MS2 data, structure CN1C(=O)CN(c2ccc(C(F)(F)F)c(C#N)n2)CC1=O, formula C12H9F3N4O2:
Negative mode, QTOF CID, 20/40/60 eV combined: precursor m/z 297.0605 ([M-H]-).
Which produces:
# Mass,Abundance
171.017,25
185.034,19
198.029,18
220.033,20
225.016,63
254.056,35
255.051,42
297.061,100
CCS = 160.9
